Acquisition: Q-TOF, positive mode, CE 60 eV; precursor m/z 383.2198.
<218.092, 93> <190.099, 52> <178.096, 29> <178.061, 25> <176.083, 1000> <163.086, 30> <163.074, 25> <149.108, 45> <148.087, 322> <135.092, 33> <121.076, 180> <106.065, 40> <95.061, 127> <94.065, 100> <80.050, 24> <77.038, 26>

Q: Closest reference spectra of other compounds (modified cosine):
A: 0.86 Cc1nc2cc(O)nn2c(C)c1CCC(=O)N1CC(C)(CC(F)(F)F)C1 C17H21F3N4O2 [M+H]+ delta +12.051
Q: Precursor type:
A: [M+H]+
Q: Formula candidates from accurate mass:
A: C20H26N6O2 (+2.1 ppm), C17H30ClF3N4 (+3.7 ppm), C14H31ClN6O4 (+7.8 ppm); 54 CHNOPSFCl formulas within 10 ppm
Q: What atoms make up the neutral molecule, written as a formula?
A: C20H26N6O2
Q: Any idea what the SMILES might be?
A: Cc1nc2cc(O)nn2c(C)c1CCC(=O)N1CCCC(c2cnn(C)c2)C1
